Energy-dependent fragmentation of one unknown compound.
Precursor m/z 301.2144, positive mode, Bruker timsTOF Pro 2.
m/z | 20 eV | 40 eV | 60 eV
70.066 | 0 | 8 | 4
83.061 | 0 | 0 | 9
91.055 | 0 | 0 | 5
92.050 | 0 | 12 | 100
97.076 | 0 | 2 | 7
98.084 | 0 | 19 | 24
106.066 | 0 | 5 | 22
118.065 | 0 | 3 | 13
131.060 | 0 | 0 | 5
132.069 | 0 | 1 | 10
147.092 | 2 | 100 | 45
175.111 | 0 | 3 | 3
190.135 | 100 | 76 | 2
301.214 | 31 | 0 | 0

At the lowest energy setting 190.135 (C11H16N3+) is the base peak; at the highest, 92.050 (C6H6N+) is.
Question: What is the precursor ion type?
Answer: [M+H]+
Question: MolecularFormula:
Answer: C16H24N6
Question: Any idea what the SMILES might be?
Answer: n1nc(CN2CCN(Cc3ccncc3)CC2)n(CC)c1C
